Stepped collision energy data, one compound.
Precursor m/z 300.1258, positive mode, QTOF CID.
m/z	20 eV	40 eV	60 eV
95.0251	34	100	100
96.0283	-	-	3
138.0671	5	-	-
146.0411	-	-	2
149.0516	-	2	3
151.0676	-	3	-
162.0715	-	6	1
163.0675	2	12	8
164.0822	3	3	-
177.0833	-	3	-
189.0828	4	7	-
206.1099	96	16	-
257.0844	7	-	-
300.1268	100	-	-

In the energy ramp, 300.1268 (C15H15FN5O+) starts as the base peak and 95.0251 (C4H3N2O+) ends as it.
Note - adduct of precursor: [M+H]+
Which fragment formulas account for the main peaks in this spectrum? 206.1099 C11H13FN3+; 163.0675 C9H8FN2+; 95.0251 C4H3N2O+
Molecular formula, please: C15H14FN5O
Q: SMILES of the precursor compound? N#Cc1c(F)cccc1N1CCN(C(=O)c2cc[nH]n2)CC1
Title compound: 2-fluoro-6-[4-(1H-pyrazole-3-carbonyl)piperazin-1-yl]benzonitrile
